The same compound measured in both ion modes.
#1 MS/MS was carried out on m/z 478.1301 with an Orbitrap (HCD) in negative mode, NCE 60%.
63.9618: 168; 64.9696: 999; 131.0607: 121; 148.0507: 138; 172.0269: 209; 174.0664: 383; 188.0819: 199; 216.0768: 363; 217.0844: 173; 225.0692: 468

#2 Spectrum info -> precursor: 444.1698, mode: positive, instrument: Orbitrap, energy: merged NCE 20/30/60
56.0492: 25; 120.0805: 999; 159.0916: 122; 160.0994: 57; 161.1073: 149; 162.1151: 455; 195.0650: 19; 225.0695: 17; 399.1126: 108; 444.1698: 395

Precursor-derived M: 443.1607 from 478.1301 as [M+Cl]-; 443.1625 from 444.1698 as [M+H]+.
FORMULA: C21H25N5O4S
FRAGMENTS: from the [M+H]+ precursor, 399.1126 C19H19N4O4S+; 162.1151 C10H14N2+; 161.1073 C10H13N2+; 159.0916 C10H11N2+; 120.0805 C8H10N+
SMILES: N1(c2ccccc2)CCN(S(=O)(=O)c2cc(-c3[nH]ncc3C(=O)N(C)C)oc2C)CC1
NAME: N,N-DIMETHYL-5-{5-METHYL-4-[(4-PHENYLPIPERAZIN-1-YL)SULFONYL]FURAN-2-YL}-1H-PYRAZOLE-4-CARBOXAMIDE
